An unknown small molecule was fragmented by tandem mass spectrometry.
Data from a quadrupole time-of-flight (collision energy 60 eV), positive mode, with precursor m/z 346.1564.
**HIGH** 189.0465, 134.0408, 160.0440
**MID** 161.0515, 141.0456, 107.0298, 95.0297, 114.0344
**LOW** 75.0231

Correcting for [M+H]+, the parent compound comes out at 346.1564 - 1.0073 = 345.1491 Da.
The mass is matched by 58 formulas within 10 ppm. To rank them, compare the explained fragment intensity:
C18H20FN3O3 +0.7 ppm, 100%
C12H21FN7O2P +3.7 ppm, 100%
C11H17F2N9O2 +5.2 ppm, 100%
C16H22F3N3S +1.4 ppm, 94%
C15H21F2N3O4 -2.6 ppm, 94%
In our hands C18H20FN3O3 and C11H17F2N9O2 covered the product ions equally; we went with C18H20FN3O3 (+0.7 ppm, RDBE 10).
Subformula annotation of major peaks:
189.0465 C10H6FN2O+, loss of C8H15NO2
161.0515 C9H6FN2+, loss of C9H15NO3
160.0440 C9H5FN2+, loss of C9H16NO3
95.0297 C6H4F+, loss of C12H17N3O3
Possible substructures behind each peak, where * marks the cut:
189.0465 *C(=O)c1ccn(-c2ccc(F)cc2)n1
161.0515 *c1ccn(-c2ccc(F)cc2)n1
160.0440 *c1ccn(-c2ccc(F)cc2)n1
95.0297 *c1ccc(F)cc1
The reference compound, O=C(O)CC1CCCN(C(=O)c2ccn(-c3ccc(F)cc3)n2)CC1, has the formula C18H20FN3O3.
